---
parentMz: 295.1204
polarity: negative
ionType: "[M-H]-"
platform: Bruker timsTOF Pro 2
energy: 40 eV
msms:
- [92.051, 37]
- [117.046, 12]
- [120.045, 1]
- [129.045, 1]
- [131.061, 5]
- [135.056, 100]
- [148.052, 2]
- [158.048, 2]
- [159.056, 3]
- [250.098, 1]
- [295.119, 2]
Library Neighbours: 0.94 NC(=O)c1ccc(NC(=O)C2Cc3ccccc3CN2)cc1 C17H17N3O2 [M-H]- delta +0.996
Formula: C16H16N4O2
Fragments: 135.056 C7H7N2O-; 117.046 C7H5N2-; 92.051 C6H6N-
Smiles: NC(=O)c1ccc(NC(=O)C2CCc3ncncc3C2)cc1
